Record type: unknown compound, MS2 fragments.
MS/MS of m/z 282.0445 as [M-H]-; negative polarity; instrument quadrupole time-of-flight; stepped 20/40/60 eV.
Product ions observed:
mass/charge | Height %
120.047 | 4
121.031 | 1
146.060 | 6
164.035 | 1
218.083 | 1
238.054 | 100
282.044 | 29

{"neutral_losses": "CO2 (carbon dioxide) to 238.054", "formula": "C12H13NO5S", "smiles": "C1(NC(=O)c2ccc(C(=O)O)cc2)CCS(=O)(=O)C1"}
